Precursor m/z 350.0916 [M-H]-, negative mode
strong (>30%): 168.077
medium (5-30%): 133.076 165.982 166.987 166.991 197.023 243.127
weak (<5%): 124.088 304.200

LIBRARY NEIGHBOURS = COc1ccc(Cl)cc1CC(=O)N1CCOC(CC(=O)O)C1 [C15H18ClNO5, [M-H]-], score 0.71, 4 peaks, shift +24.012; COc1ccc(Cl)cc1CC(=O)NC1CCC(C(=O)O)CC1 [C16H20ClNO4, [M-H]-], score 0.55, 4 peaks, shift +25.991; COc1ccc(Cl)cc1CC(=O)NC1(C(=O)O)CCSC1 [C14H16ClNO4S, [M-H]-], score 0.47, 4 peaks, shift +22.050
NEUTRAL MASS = 351.0986
FORMULA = C16H18ClN3O4
PRECURSOR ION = C16H17ClN3O4-
SMILES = COc1ccc(Cl)cc1CC(=O)N1CCC(c2n[nH]c(=O)o2)CC1
INSTRUMENT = Bruker timsTOF Pro 2
COLLISION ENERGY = 40 eV
CCS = 199.1
